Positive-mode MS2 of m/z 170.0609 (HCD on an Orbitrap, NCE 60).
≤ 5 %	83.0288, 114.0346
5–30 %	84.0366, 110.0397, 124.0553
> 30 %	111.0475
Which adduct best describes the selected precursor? [M+H]+
Q: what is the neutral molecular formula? C8H8FNO2
Functional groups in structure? carboxylic acid; pyridine; aryl fluoride
Identify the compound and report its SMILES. O=C(O)CCc1cncc(F)c1
